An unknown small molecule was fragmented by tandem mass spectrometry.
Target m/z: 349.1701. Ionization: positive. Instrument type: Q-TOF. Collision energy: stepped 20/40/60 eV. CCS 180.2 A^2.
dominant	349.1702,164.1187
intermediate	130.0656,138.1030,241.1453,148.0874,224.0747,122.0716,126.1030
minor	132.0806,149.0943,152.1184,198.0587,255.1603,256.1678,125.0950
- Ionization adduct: [M+H]+
- So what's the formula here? C17H24N4O2S
- Give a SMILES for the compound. CCS(=O)(=O)c1ccc(NC2CCc3nc(C(C)C)nn3C2)cc1
